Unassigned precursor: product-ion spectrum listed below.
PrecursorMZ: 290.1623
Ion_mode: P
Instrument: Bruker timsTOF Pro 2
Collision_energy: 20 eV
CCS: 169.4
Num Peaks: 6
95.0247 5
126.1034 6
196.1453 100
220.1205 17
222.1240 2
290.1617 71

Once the [M+H]+ adduct is accounted for, M = 290.1623 - 1.0073 = 289.1550 Da.
formula_candidates=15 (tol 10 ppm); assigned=C14H19N5O2; error=+4.0 ppm; rdbe=8
Fragment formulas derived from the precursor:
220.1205 C10H14N5O+, loss of C4H6O
196.1453 C10H18N3O+, loss of C4H2N2O
126.1034 C6H12N3+, loss of C8H8N2O2
95.0247 C4H3N2O+, loss of C10H17N3O
Putative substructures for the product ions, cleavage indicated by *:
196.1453 *N1CCCC(c2noc(C(C)C)n2)C1
95.0247 *C(=O)c1cnc[nH]1
Formula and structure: C14H19N5O2; CC(C)c1nc(C2CCCN(C(=O)c3cnc[nH]3)C2)no1
